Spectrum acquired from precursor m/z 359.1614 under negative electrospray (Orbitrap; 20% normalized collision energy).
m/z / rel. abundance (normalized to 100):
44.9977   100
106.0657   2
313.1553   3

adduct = [M+HCOO]-
formula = C18H22N2O3
smiles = COc1ccccc1C(CNC(=O)Nc1cccc(C)c1)OC
